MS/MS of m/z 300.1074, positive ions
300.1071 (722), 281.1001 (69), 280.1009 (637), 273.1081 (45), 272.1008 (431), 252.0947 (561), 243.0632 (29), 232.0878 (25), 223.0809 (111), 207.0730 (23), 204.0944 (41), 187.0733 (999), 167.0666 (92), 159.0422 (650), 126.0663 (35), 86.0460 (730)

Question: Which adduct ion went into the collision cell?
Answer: [M+H]+
Question: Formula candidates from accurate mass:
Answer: C12H12F3N5O (+2.4 ppm), C12H20F3NS2 (+4.0 ppm), C10H17N7S2 (+4.8 ppm), C12H15F2N5S (-5.0 ppm); 34 CHNOPSFCl formulas within 10 ppm
Question: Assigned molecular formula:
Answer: C12H12F3N5O
Question: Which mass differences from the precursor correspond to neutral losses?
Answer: FH (hydrogen fluoride) to 280.1009
Question: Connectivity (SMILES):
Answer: FC(F)(F)c1cccc(C(CC)C(=O)Nc2nnn[nH]2)c1
Question: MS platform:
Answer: Bruker timsTOF Pro 2
Question: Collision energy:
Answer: 20 eV
Question: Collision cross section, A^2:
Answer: 168.1
